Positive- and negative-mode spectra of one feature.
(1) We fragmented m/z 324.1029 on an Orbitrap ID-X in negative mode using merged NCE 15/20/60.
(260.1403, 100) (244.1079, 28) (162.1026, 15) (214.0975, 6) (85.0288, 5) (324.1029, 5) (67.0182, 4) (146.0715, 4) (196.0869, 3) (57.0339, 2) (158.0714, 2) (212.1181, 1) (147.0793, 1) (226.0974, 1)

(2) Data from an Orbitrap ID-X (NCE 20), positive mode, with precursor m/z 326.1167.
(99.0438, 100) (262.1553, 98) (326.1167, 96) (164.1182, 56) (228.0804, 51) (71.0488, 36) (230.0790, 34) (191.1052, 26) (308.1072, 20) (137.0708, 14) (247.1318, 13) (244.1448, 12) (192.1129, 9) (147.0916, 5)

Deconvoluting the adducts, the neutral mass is 325.1102 from 324.1029 as [M-H]-, 325.1094 from 326.1167 as [M+H]+.
Candidate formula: C14H19N3O4S. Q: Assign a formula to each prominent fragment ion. from the [M-H]- precursor, 260.1403 C14H18N3O2-, 244.1079 C13H14N3O2-, 214.0975 C12H12N3O-, 162.1026 C9H12N3-, 85.0288 C4H5O2-. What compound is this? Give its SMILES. Cc1cc2c(cc1NC(=O)C1CCOC1)N(C)S(=O)(=O)N2C.
